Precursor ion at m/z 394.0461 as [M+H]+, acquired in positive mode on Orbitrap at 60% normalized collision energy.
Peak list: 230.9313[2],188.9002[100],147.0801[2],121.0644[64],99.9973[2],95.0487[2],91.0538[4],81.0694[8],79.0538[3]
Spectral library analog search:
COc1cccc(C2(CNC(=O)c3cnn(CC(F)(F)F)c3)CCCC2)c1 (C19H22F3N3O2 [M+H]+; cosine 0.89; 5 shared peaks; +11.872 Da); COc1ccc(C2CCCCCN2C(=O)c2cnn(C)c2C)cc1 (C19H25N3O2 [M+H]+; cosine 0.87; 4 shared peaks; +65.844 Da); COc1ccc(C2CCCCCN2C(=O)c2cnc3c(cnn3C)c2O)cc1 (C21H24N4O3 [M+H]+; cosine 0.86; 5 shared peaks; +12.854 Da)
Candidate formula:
C18H20BrNO2S
Exercise: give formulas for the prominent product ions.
188.9002 C5H2BrOS+, 121.0644 C8H9O+, 91.0538 C7H7+, 81.0694 C6H9+
Structure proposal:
COc1ccc(C2CCCCN(C(=O)c3cc(Br)cs3)C2)cc1
